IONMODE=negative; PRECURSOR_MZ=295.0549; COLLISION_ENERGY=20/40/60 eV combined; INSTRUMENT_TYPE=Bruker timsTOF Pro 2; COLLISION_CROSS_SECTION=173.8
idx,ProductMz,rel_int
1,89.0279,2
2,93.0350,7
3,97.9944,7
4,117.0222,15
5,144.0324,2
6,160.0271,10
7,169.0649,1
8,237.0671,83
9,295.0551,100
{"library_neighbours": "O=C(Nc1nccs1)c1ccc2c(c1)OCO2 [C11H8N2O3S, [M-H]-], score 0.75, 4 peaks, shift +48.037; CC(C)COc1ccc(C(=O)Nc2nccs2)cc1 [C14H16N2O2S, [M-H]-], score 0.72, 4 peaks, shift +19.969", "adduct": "[M-H]-", "formula": "C16H12N2O2S", "fragments": "117.0222 C7H3NO-; 97.9944 C3H2N2S-; 93.0350 C6H5O-", "name": "4-phenoxy-N-(1,3-thiazol-2-yl)benzamide", "smiles": "O=C(Nc1nccs1)c1ccc(Oc2ccccc2)cc1"}
